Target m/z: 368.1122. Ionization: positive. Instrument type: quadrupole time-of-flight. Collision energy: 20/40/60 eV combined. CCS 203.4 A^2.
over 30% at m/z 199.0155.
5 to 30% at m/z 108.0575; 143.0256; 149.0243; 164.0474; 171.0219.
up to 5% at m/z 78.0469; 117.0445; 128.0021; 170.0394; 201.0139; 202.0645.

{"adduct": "[M+H]+", "formula": "C15H18ClN5O4", "smiles": "COc1ccc(C(NC(=O)c2nnn(C(C)(C)C)n2)C(=O)O)cc1Cl"}
